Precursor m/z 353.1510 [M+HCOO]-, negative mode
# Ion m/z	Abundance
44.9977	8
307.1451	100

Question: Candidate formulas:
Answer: C19H20N2O2 (+1.0 ppm), C13H26Cl2N4 (-2.1 ppm), C9H18F2N8O2 (+2.3 ppm), C17H25O3P (-4.3 ppm); 15 CHNOPSFCl formulas within 5 ppm
Question: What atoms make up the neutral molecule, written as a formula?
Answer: C19H20N2O2
Question: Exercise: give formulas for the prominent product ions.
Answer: 307.1451 C19H19N2O2-
Question: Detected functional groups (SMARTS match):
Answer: amide; benzene ring
Question: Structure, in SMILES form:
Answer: C(C)(NC(=O)c1ccc(NC(=O)C2CC2)cc1)c1ccccc1
Question: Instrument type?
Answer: Orbitrap ID-X
Question: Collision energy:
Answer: NCE 15
